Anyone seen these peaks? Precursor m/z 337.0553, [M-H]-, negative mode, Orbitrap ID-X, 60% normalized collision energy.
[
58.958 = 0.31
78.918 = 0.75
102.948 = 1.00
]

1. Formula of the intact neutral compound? C15H19BrN2O2
2. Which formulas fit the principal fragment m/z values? 78.918 Br-
3. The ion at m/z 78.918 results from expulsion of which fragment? C15H18N2O2
4. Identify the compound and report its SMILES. O=C(NC1CN(C2CCOCC2)C1)c1cccc(Br)c1
